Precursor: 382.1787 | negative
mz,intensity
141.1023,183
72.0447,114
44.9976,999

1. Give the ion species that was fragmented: [M+HCOO]-
2. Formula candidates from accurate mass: C18H28NO3P (-0.5 ppm), C17H24FN3O3 (+1.0 ppm), C14H25F2N3O4 (-2.4 ppm), C12H28ClN7S (-3.1 ppm), C11H25FN7O2P (+4.0 ppm); 15 CHNOPSFCl formulas within 5 ppm
3. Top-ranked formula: C17H24FN3O3
4. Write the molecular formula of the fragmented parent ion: C18H25FN3O5-
5. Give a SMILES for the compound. CCOc1ccc(CNC(=O)N2CCCC(C(=O)NC)C2)cc1F
6. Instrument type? Orbitrap ID-X
7. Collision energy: NCE 60
